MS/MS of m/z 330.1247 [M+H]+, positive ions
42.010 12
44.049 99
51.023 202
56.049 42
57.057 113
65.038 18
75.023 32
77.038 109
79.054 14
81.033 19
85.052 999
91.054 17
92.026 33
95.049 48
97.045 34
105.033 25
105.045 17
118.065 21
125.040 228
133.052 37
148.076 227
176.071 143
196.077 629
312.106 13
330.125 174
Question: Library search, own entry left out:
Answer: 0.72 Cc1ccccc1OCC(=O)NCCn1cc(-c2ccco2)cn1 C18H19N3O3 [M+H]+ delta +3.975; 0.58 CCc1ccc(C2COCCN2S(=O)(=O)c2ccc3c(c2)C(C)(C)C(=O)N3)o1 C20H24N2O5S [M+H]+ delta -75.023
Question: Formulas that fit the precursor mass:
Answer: C17H16FN3O3 (-0.4 ppm), C13H20F4NO2P (+2.0 ppm), C19H20ClNO2 (-2.5 ppm), C10H13F2N9O2 (+4.2 ppm), C17H19ClF3N (+4.9 ppm); 29 CHNOPSFCl formulas within 5 ppm
Question: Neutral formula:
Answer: C17H16FN3O3
Question: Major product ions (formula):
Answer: 196.077 C10H11FNO2+, 125.040 C7H6FO+, 85.052 C4H7NO+
Question: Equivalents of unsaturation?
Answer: 11
Question: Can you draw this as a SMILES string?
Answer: O=C(COc1ccccc1F)NCCn1cc(-c2ccoc2)cn1
Question: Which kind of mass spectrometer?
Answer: Orbitrap ID-X, MSn scans merged into one pseudo-MS2
Question: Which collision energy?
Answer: merged NCE 20/30/40/60
